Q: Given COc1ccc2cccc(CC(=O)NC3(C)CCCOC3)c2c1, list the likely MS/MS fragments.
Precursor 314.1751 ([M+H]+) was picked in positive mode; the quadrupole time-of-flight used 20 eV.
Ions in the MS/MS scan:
Major, > 30 %: [314.1758	171.0812	116.1077]
Moderate, 5–30 %: [216.1024	199.0761	99.0810]
Minor, ≤ 5 %: [296.1655]
Ion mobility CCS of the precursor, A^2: 170.0
